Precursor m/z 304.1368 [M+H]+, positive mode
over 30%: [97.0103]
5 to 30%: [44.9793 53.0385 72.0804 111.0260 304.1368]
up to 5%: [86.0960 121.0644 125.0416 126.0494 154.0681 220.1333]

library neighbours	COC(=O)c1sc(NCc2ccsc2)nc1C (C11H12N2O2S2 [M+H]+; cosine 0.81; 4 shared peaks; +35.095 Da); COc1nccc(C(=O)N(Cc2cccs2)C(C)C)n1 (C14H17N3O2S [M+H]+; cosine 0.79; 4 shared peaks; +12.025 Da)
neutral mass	303.1293
formula	C17H21NO2S
fragments	125.0416 C7H9S+; 121.0644 C8H9O+; 111.0260 C6H7S+; 97.0103 C5H5S+; 72.0804 C4H10N+; 53.0385 C4H5+
smiles	N(CCC)(Cc1ccsc1)C(=O)C(C)Oc1ccccc1
instrument	Orbitrap ID-X, MSn scans merged into one pseudo-MS2
collision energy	stepped or merged NCE 20/30/40/60
